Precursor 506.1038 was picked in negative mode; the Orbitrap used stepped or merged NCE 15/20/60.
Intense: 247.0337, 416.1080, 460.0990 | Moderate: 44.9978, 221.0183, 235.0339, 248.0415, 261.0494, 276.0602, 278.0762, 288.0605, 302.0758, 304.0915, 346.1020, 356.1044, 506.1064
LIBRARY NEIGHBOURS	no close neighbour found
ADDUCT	[M+HCOO]-
CANDIDATE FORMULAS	C21H20FN3O6S (-0.2 ppm), C23H20N5O2PS (-4.2 ppm), C30H12FN5 (-4.5 ppm); 160 CHNOPSFCl formulas within 5 ppm
FORMULA	C21H20FN3O6S
PRECURSOR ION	C22H21FN3O8S-
FRAGMENTS	460.0990 C21H19FN3O6S-, 416.1080 C20H19FN3O4S-, 44.9978 CHO2-
CLASS	Quinolines and derivatives / Quinoline carboxylic acids
GROUPS	carboxylic acid; tertiary amine; aniline nitrogen; thioether; benzene ring; pyridine; piperazine
SMILES	c1(N2CCN(Cc3oc(=O)oc3C)CC2)cc2c(cc1F)c(=O)c(C(=O)O)c1n2C(C)S1
NAME	Prulifloxacin
